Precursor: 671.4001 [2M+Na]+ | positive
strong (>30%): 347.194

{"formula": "C17H28N2O4", "precursor_ion": "C34H56N4NaO8+", "instrument": "Bruker timsTOF Pro 2", "collision_energy": "20 eV", "ccs": "258.2"}
